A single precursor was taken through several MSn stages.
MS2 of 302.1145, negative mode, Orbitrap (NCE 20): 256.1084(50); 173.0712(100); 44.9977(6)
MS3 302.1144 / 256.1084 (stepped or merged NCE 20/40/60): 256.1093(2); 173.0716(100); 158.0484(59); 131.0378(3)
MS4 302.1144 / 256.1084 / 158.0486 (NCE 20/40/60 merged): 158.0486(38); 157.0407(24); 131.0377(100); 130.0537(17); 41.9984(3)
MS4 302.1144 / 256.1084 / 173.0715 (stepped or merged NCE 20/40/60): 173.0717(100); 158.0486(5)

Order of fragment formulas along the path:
C15H16N3O4-, minus CH2O2 gives C14H14N3O2-, minus C5H8NO gives C9H6N2O-
C15H16N3O4-, minus CH2O2 gives C14H14N3O2-, minus C4H5NO gives C10H9N2O-
1. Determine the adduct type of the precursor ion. [M+HCOO]-
2. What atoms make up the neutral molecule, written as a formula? C14H15N3O2
3. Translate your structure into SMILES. Cn1c(=O)ccc2ccc(NC(=O)NC3CC3)cc21
